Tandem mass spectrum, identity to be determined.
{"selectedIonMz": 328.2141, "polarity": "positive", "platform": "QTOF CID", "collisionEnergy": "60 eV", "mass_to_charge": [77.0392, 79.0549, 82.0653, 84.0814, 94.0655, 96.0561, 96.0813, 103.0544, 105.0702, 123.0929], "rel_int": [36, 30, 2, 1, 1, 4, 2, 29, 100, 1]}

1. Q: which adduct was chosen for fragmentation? [M+H]+
2. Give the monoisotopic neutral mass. 327.2059
3. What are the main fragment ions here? 105.0702 C8H9+, 79.0549 C6H7+, 77.0392 C6H5+
4. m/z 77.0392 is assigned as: C6H5+
5. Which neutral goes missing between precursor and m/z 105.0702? C10H17N5O
6. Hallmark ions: 77.0392 = phenyl
7. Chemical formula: C18H25N5O
8. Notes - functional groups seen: amide, tertiary amine, benzene ring, pyrrolidine
9. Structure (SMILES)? CC(C(=O)NCC1CCN(CCc2ccccc2)C1)n1cncn1
